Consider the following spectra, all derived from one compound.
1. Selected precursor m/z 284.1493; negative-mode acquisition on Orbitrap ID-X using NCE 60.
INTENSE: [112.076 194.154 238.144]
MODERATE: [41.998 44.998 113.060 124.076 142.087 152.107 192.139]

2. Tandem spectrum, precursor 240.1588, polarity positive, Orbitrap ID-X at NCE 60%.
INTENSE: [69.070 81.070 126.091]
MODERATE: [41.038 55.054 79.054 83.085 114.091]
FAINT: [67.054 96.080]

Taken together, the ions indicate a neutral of 239.1511 from 284.1493 as [M+HCOO]-, 239.1515 from 240.1588 as [M+H]+.
FORMULA: C13H21NO3
FRAGMENTS: from the [M+H]+ precursor, 126.091 C7H12NO+; 114.091 C6H12NO+; 81.070 C6H9+; 79.054 C6H7+; 69.070 C5H9+
SMILES: O=C(O)C1CCC(NC(=O)C2CCCC2)CC1
